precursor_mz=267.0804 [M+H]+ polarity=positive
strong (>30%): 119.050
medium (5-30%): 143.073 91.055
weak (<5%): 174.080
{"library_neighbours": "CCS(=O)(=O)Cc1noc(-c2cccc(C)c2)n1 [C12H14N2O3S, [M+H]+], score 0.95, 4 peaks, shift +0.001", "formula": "C12H14N2O3S", "smiles": "CCS(=O)(=O)Cc1noc(-c2ccc(C)cc2)n1", "instrument": "Bruker timsTOF Pro 2", "collision_energy": "40 eV", "ccs": "156.9"}
